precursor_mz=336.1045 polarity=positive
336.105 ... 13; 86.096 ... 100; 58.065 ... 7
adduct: [M+H]+
formula: C15H18ClN5S
fragments: 86.096 C5H12N+; 58.065 C3H8N+
groups: tertiary amine; benzene ring; aryl chloride
name: N-{[6-(4-chlorobenzyl)[1,2,4]triazolo[3,4-b][1,3,4]thiadiazol-3-yl]methyl}-N-ethylethanamine
smiles: N(CC)(CC)Cc1nnc2sc(Cc3ccc(Cl)cc3)nn12
instrument: Orbitrap ID-X
collision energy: NCE 15/20/60 merged
